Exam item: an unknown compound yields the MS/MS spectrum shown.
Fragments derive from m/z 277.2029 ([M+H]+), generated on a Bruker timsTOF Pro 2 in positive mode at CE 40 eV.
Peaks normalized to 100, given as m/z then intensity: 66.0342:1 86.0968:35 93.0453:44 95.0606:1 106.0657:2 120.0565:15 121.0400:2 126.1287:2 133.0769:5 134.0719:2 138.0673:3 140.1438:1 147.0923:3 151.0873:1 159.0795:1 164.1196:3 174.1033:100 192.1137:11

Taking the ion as [M+H]+, the neutral mass is 277.2029 - 1.0073 = 276.1956 Da.
Formula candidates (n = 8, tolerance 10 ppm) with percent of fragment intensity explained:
C12H25FN4O2 -1.9 ppm, 17%
C15H24N4O +2.2 ppm, 100%
C8H21FN10 +7.8 ppm, 61%
Peak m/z 138.0673 is consistent with C6H8N3O+, a subformula of C15H24N4O but not of C8H21FN10.
On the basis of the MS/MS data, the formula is C15H24N4O (+2.2 ppm; 6 rings and double bonds).
Candidate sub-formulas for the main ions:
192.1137 C10H14N3O+, loss of piperidine (C5H11N)
174.1033 C10H12N3+, loss of C5H13NO
120.0565 C6H6N3+, loss of C9H19NO
93.0453 C5H5N2+, loss of C10H20N2O
86.0968 C5H12N+, loss of C10H13N3O
Suggested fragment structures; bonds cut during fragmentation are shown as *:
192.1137 *C(C)(C)CNC(=O)c1ccnc(C)n1
93.0453 *c1ccnc(C)n1
86.0968 *N1CCCCC1
Hit: 2-methyl-N-[2-methyl-2-(piperidin-1-yl)propyl]pyrimidine-4-carboxamide, C15H24N4O, Cc1nccc(C(=O)NCC(C)(C)N2CCCCC2)n1
